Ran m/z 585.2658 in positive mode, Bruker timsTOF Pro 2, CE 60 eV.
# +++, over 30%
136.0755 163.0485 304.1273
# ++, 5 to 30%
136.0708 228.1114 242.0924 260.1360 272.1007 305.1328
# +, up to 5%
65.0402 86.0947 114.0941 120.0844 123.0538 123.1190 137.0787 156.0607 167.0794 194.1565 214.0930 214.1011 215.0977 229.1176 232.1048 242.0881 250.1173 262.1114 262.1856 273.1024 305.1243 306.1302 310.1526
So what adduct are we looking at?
[2M+Na]+
Top-ranked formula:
C13H19N3O4
Precursor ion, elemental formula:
C26H38N6NaO8+
Main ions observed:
304.1273 C13H19N3NaO4+; 272.1007 C12H15N3NaO3+; 228.1114 C11H15N3NaO+
Does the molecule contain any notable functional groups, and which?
carboxylic acid, amide, methoxy, pyrrolidine, pyrazole
Structure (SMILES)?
COCC1(C(=O)O)CCCN1C(=O)c1cc(C)n(C)n1
